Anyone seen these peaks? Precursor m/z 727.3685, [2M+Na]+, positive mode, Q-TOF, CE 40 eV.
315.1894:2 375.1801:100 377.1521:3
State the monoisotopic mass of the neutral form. 352.1899
Formula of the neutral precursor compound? C20H24N4O2
